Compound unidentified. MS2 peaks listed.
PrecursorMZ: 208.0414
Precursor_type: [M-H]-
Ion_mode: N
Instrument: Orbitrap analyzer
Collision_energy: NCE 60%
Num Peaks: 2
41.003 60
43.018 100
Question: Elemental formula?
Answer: C10H8FNO3
Question: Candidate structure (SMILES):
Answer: O=C(O)C1CC(c2ccc(F)cc2)=NO1
